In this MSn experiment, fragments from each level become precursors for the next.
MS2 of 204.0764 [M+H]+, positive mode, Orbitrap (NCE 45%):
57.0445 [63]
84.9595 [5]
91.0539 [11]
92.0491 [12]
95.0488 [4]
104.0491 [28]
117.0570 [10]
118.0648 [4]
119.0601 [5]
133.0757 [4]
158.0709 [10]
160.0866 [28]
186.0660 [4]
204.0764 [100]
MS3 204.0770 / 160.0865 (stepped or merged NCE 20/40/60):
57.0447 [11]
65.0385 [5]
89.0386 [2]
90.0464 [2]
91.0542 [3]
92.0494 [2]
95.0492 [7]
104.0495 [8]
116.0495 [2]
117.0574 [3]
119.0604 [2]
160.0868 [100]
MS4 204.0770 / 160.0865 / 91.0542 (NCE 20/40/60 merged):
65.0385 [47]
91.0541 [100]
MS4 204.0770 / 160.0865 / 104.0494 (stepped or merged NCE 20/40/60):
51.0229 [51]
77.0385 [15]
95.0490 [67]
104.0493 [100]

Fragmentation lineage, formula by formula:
C10H10N3O2+, minus CO2 gives C9H10N3+, minus C2H4N2 gives C7H6N+
Predicted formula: C10H9N3O2. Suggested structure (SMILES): OC(=O)c1ccc(-c2ncnn2C)cc1.
